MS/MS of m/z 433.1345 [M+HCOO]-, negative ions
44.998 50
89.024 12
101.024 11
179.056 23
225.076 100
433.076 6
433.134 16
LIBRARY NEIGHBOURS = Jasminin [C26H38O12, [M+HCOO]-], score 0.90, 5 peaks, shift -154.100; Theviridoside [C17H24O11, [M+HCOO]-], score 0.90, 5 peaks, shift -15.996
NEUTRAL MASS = 388.1369
FORMULA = C17H24O10
NP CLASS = Terpenoids / Monoterpenoids
GROUPS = ester; ketone; alcohol; methoxy; glycoside
SMILES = COC(=O)C1=COC(OC2OC(CO)C(O)C(O)C2O)C2C(C)CC(=O)C12
NAME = Verbenalin
MAIN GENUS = Verbena
INSTRUMENT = Orbitrap ID-X
COLLISION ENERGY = NCE 15
